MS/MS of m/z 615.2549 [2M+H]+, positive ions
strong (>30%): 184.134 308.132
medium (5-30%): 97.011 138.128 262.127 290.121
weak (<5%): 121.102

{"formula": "C16H21NO3S", "fragments": "308.132 C16H22NO3S+, 290.121 C16H20NO2S+, 262.127 C15H20NOS+, 184.134 C10H18NO2+, 138.128 C9H16N+", "rdbe": "7", "smiles": "C1CCCC2C1CCC(C(=O)O)N2C(=O)Cc1ccsc1", "instrument": "Bruker timsTOF Pro 2", "collision_energy": "stepped 20/40/60 eV", "ccs": "240.4"}
